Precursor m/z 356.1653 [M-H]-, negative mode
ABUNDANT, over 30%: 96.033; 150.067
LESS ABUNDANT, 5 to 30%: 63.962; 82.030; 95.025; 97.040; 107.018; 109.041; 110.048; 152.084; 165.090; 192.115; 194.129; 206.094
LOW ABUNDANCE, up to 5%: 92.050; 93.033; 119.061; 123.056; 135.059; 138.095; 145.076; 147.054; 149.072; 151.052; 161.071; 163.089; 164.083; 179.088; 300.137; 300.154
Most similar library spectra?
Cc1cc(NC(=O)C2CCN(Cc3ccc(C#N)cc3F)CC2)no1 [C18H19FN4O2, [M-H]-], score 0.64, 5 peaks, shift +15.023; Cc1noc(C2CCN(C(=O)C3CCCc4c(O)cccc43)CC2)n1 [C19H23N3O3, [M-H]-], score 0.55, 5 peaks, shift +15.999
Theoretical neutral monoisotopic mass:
357.1722
Possible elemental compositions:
C16H27N3O4S (+1.0 ppm), C15H25FN5O2P (-1.2 ppm), C14H29FNO6P (+2.6 ppm), C17H20FN7O (+3.5 ppm); 52 CHNOPSFCl formulas within 10 ppm
What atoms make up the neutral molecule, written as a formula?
C16H27N3O4S
Contained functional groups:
amide; sulfone; tertiary amine; piperidine
Q: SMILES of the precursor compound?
Cc1cc(NC(=O)C2CCN(CCCS(=O)(=O)C(C)C)CC2)no1
Which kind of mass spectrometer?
Bruker timsTOF Pro 2
Energy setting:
60 eV
Collision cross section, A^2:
187.2
